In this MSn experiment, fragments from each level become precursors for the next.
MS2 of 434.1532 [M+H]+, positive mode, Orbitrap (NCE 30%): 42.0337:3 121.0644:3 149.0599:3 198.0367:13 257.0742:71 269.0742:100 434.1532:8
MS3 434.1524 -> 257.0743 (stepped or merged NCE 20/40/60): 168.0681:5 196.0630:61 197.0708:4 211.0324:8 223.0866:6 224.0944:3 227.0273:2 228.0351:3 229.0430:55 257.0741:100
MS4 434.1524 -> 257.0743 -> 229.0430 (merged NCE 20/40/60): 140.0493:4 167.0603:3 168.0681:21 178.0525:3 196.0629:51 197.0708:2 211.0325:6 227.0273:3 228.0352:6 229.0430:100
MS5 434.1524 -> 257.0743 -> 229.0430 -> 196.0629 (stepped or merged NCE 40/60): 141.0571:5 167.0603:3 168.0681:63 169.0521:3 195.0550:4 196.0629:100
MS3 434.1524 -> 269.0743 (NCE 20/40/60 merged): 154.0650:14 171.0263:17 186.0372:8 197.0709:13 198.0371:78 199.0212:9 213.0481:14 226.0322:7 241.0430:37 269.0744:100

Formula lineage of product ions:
C24H24N3O3S+ -(C10H11NO2)-> C14H13N2OS+ -(C2H4)-> C12H9N2OS+ -(HS)-> C12H8N2O+
C24H24N3O3S+ -(C9H11NO2)-> C15H13N2OS+
{"formula": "C24H23N3O3S", "smiles": "CCN1C(=O)c2cccnc2Sc2cc(CNC(=O)COc3cccc(C)c3)ccc21", "name": "N-[(6-ETHYL-5-OXO-5,6-DIHYDROPYRIDO[2,3-B][1,5]BENZOTHIAZEPIN-9-YL)METHYL]-2-(3-METHYLPHENOXY)ACETAMIDE"}
